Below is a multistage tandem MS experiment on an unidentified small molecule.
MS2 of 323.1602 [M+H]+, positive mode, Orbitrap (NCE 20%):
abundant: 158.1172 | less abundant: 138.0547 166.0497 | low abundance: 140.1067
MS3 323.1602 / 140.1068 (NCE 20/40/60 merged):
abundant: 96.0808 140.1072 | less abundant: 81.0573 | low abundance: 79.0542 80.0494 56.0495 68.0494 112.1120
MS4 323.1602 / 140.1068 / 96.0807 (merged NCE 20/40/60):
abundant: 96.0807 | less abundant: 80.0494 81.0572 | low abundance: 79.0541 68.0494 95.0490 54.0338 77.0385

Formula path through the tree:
C16H23N2O5+, minus C8H9NO4 gives C8H14NO+, minus C2H4O gives C6H10N+
Q: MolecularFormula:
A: C16H22N2O5
Q: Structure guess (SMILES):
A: CC(NC(=O)c1ccco1)C(=O)N1CCCC(CCC(=O)O)C1
